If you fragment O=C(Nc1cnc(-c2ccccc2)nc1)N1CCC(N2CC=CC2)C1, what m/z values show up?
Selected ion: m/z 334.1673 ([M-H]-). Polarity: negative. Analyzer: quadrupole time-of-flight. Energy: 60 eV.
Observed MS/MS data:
196.0528/100 C11H6N3O-; 170.0723/60 C10H8N3-; 66.0354/40 C4H4N-; 141.0466/37; 143.0613/23; 133.0770/9 C8H9N2-; 168.0573/8 C10H6N3-; 198.0657/6 C11H8N3O-
Ion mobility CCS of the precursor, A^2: 190.7
